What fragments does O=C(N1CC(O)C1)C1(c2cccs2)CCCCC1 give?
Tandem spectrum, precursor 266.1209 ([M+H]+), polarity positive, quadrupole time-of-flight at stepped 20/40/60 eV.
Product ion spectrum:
# MAJOR [over 30%]
97.0110, 165.0740, 266.1216
# MODERATE [5 to 30%]
81.0699, 100.0397, 123.0269, 182.1183
# MINOR [up to 5%]
74.0602, 79.0543, 154.1232, 167.0711
CCS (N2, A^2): 158.1
